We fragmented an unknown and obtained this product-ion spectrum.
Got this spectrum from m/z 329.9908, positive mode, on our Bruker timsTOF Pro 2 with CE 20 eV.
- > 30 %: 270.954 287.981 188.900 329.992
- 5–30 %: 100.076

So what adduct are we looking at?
[M+H]+
From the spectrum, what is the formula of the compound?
C11H12BrN3O2S
Q: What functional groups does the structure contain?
amide, thiophene, aryl bromide
SMILES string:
CC(C)(NC(C)=O)c1noc(-c2sccc2Br)n1
